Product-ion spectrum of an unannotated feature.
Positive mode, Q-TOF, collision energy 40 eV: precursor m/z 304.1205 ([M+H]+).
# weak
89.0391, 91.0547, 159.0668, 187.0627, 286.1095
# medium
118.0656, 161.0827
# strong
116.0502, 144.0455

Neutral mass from [M+H]+: 304.1205 - 1.0073 = 303.1132 Da.
We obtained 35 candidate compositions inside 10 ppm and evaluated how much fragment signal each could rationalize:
C14H14FN5O2 +0.2 ppm, 100%
C17H13N5O +4.0 ppm, 100%
C14H17N5OS -7.1 ppm, 99%
C16H17NO5 +8.4 ppm, 100%
The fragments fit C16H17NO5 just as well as C17H13N5O, but the true formula is C17H13N5O (+4.0 ppm, RDBE 14).
Fragment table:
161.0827 C8H9N4+, loss of C9H5NO
144.0455 C9H6NO+, loss of C8H8N4
118.0656 C8H8N+, loss of C9H6N4O
116.0502 C8H6N+, loss of C9H8N4O
Final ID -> O=C(Nc1cccc(-c2nnc[nH]2)c1)c1cccc2cc[nH]c12 | C17H13N5O
